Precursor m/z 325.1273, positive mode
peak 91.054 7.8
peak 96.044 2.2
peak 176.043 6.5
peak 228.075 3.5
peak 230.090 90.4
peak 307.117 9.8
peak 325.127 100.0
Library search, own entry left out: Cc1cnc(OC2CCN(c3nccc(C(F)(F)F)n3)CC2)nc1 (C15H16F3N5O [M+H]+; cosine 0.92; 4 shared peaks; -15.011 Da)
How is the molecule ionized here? [M+H]+
Which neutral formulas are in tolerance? C15H15F3N4O (+0.7 ppm), C9H17FN6O6 (+2.0 ppm), C7H19F3N6O3S (+2.7 ppm), C11H22FN4O2PS (+4.7 ppm); 28 CHNOPSFCl formulas within 5 ppm
Which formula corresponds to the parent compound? C15H15F3N4O
What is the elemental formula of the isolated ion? C15H16F3N4O+
Which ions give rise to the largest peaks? 307.117 C15H14F3N4+, 230.090 C10H11F3N3+, 228.075 C10H9F3N3+, 176.043 C6H5F3N3+
Structure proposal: FC(F)(F)c1ccnc(N2CCC(COc3ccccn3)C2)n1
Instrument: Orbitrap ID-X
CE: 20% (normalized)
